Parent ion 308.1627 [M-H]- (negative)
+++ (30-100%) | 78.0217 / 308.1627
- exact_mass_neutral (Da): 309.1702
- What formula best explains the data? C16H19N7
- Hydrogen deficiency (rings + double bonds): 11
- Write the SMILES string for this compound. C1CC(Nc2ccc3nnnn3n2)CCN1Cc1ccccc1
- Instrument: Orbitrap ID-X
- Which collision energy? 20% (normalized)
